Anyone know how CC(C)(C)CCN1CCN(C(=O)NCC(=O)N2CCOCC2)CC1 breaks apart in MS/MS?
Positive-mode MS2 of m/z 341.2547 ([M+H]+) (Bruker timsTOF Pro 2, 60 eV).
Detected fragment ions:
70.0662 (29, C4H8N+), 85.0769 (42, C4H9N2+), 85.1021 (30, C6H13+), 87.0930 (219, C4H11N2+), 88.0766 (250, C4H10NO+), 100.0763 (90, C5H10NO+), 112.0636 (21, C5H8N2O+), 113.0719 (195, C5H9N2O+), 113.1083 (29, C6H13N2+), 114.0558 (75, C5H8NO2+), 114.1289 (21, C7H16N+), 128.0351 (23, C5H6NO3+), 128.1444 (343, C8H18N+), 140.1446 (23, C9H18N+), 141.1033 (69, C7H13N2O+), 168.1633 (27, C10H20N2+), 169.1708 (118, C10H21N2+), 171.0770 (121, C7H11N2O3+), 171.1868 (999, C10H23N2+), 197.1658 (607, C11H21N2O+)
CCS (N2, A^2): 182.3
